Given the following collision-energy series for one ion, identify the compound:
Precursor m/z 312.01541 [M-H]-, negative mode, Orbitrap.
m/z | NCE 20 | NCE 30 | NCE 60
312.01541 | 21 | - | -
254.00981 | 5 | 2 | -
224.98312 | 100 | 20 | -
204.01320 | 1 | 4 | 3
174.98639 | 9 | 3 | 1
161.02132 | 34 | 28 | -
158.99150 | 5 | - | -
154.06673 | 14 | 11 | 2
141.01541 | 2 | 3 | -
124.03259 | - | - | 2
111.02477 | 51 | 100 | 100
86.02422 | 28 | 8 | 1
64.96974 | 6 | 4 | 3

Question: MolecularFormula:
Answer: C10H10F3NO5S
Question: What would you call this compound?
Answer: 2-[N-methyl-2-(difluoromethoxy)-5-fluorobenzenesulfonamido]acetic acid
Question: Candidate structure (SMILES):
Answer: CN(CC(=O)O)S(=O)(=O)c1cc(F)ccc1OC(F)F
